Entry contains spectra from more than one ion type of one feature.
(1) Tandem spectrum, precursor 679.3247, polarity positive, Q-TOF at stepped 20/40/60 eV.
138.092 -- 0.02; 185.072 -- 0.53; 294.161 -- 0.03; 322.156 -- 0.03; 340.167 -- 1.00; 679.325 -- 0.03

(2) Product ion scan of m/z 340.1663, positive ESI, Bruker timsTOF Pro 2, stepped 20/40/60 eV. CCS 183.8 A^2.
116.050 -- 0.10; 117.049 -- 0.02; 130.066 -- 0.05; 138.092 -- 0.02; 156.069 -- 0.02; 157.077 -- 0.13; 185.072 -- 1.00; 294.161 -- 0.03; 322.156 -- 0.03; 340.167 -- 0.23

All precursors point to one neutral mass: 339.1587 from 679.3247 as [2M+H]+; 339.1590 from 340.1663 as [M+H]+.
Which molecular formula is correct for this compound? C19H21N3O3
Formula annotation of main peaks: from the [2M+H]+ precursor, 340.167 C19H22N3O3+, 322.156 C19H20N3O2+, 294.161 C18H20N3O+, 185.072 C11H9N2O+
Annotation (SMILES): Cc1ccn(-c2ccc(C(=O)N3CC4CCC3C(C(=O)O)C4)cc2)n1
